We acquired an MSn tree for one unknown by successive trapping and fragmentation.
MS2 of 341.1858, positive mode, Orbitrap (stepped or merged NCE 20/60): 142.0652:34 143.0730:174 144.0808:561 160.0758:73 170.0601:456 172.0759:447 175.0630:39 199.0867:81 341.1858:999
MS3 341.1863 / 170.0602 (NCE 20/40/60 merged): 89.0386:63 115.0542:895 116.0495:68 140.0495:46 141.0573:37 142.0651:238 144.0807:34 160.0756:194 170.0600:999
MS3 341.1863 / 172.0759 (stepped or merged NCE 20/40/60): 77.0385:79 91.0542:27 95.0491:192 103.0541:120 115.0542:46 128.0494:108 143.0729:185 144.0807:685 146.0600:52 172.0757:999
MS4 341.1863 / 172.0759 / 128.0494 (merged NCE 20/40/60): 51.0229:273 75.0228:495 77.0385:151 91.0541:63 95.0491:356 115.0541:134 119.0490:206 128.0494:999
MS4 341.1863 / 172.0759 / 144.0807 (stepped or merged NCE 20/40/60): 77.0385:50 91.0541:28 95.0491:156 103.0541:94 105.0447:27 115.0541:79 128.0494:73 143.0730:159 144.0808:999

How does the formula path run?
C20H25N2O3+, minus C9H17NO2 gives C11H8NO+
C20H25N2O3+, minus C9H15NO2 gives C11H10NO+, minus C2H4O gives C9H6N+
C20H25N2O3+, minus C9H15NO2 gives C11H10NO+, minus CO gives C10H10N+
What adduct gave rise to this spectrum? [M+H]+. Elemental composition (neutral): C20H24N2O3. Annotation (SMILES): Cc1ccc2cc(C(=O)N3CC(C)OC4(CCOCC4)C3)ccc2n1.
